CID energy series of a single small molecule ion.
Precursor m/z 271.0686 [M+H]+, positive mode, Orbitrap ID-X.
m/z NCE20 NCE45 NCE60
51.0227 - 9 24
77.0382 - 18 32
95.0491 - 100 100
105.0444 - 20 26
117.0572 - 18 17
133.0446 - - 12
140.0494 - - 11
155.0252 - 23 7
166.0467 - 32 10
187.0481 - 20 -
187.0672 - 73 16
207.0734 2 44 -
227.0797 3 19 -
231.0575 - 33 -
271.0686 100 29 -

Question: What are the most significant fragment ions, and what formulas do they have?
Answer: 231.0575 C12H8FN2O2+; 227.0797 C11H10F3N2+; 155.0252 C6H4FN2O2+; 140.0494 C10H6N+; 77.0382 C6H5+
Question: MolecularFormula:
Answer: C12H9F3N2O2
Question: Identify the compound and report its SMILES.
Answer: Cc1nn(-c2ccccc2)c(C(F)(F)F)c1C(=O)O
